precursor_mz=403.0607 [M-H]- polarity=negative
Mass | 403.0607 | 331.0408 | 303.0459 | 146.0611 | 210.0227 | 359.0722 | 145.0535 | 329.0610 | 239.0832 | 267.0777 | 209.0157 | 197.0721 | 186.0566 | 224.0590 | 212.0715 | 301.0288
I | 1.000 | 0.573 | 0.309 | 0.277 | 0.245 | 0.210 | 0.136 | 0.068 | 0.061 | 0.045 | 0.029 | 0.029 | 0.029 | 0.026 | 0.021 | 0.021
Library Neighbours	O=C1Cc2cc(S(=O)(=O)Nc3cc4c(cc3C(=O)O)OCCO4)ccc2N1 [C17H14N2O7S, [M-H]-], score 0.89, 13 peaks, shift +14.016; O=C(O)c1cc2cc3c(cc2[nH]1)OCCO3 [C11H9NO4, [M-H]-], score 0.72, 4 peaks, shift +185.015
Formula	C18H16N2O7S
Neutral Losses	CO2 (carbon dioxide) to 359.0722
Smiles	CN1C(=O)Cc2cc(S(=O)(=O)Nc3cc4c(cc3C(=O)O)OCCO4)ccc21
Instrument	Bruker timsTOF Pro 2
Collision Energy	20/40/60 eV combined
Ccs	191.8
